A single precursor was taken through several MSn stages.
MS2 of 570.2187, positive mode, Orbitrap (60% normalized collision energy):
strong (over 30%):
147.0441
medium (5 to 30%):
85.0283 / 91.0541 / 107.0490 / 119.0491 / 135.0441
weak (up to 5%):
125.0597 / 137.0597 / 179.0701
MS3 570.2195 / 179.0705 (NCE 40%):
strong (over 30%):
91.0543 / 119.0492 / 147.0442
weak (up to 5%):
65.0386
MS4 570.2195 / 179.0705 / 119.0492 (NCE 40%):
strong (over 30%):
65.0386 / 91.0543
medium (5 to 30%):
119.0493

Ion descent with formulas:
C26H36NO13+, minus C16H25NO10 gives C10H11O3+, minus C2H4O2 gives C8H7O+
{"adduct": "[M+NH4]+", "formula": "C26H32O13", "class": "Lignan glycosides", "smiles": "O(C)c1cc(C2OCC3(O)C(c4ccc(OC5OC(CO)C(O)C(O)C5O)c(OC)c4)OCC23O)ccc1O", "name": "Prinsepiol-4-O-Beta-D-Glucopyranoside"}
